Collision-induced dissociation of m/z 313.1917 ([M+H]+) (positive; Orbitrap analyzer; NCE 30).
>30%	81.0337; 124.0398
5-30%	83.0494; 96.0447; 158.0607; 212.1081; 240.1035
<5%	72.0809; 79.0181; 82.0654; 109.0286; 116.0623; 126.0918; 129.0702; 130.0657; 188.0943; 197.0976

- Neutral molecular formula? C19H24N2O2
- Connectivity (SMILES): CCN(CC)Cc1ccc(C(=O)NC2Cc3ccccc3C2)o1
